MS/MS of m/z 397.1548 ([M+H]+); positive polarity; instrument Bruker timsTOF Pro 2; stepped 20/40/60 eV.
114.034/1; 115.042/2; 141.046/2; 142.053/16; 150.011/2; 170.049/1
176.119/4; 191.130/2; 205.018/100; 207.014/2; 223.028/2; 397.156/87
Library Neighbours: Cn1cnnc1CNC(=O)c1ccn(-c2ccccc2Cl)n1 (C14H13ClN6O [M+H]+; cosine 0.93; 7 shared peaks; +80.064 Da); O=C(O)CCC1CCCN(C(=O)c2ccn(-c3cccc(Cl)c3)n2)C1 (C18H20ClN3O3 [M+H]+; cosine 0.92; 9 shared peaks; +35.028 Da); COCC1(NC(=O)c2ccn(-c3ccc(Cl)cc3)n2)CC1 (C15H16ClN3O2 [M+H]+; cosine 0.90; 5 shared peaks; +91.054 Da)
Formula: C20H21ClN6O
Fragments: 205.018 C10H6ClN2O+; 176.119 C10H14N3+; 142.053 C9H6N2+
Groups: amide; benzene ring; piperidine; pyrazole; aryl chloride
Smiles: O=C(c1ccn(-c2ccccc2Cl)n1)N1CCCC(c2n[nH]c(C3CC3)n2)C1
